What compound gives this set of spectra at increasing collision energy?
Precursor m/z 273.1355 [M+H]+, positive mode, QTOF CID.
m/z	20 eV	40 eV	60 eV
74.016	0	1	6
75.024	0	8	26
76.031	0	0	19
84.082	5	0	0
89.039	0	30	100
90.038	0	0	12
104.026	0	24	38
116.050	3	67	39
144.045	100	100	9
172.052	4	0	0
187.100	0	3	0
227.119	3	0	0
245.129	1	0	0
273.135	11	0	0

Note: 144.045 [C9H6NO+] is the top peak at low CE, replaced by 89.039 [C7H5+] once the energy is high.
Q: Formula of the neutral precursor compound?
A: C14H16N4O2
Q: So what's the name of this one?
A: {1-[4-(1H-1,2,3-triazol-1-yl)benzoyl]pyrrolidin-2-yl}methanol
Q: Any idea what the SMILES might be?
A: O=C(c1ccc(-n2ccnn2)cc1)N1CCCC1CO
